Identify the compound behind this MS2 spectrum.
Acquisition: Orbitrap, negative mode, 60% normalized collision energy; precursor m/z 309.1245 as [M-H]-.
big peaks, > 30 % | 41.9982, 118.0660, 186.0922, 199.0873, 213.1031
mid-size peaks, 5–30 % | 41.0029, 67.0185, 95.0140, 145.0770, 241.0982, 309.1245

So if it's [M-H]-, the molecule itself is 309.1245 + 1.0073 = 310.1318 Da.
19 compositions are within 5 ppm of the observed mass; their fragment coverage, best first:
C18H18N2O3 +0.1 ppm, 100%
C13H19ClN6O +2.9 ppm, 100%
C12H19N6O2P +3.4 ppm, 100%
C9H20FN6O3P -0.2 ppm, 94%
C8H16F2N8O3 +1.4 ppm, 93%
Result: C18H18N2O3 (+0.1 ppm, RDBE 11). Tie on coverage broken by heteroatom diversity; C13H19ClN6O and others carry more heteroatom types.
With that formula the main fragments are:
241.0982 C14H13N2O2-, loss of C4H4O
213.1031 C13H13N2O-, loss of C5H4O2
199.0873 C12H11N2O-, loss of C6H6O2
186.0922 C12H12NO-, loss of C6H5NO2
145.0770 C9H9N2-, loss of C9H8O3
118.0660 C8H8N-, loss of C10H9NO3
67.0185 C4H3O-, loss of C14H14N2O2
41.9982 CNO-, loss of C17H17NO2; cyanate
41.0029 C2HO-, loss of C16H16N2O2
Structural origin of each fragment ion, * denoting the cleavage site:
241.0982 *Nc1ccc2c(c1)CN(C(=O)c1ccco1)CC2
213.1031 *N1CCc2ccc(NC(=O)C3CC3)cc2C1
145.0770 *Nc1ccc2c(c1)CN(*)CC2
67.0185 *c1ccco1
The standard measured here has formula C18H18N2O3 and structure O=C(Nc1ccc2c(c1)CN(C(=O)c1ccco1)CC2)C1CC1.
